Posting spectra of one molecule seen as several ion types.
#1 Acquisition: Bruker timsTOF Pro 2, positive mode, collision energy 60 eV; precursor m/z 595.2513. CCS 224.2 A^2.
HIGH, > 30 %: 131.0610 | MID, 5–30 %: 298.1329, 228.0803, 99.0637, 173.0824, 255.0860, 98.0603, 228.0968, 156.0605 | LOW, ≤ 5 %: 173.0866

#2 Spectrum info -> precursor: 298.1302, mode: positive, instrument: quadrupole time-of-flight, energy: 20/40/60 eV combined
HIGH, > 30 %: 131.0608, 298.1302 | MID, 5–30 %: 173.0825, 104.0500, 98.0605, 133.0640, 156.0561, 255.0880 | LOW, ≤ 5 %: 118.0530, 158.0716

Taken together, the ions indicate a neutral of 297.1220 from 595.2513 as [2M+H]+, 297.1229 from 298.1302 as [M+H]+.
{"formula": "C15H15N5O2", "fragments": "from the [2M+H]+ precursor, 173.0824 C9H9N4+; 131.0610 C8H7N2+; 98.0603 C5H8NO+", "smiles": "CN1CC(c2nc(Cc3c[nH]c4ncccc34)no2)CC1=O"}
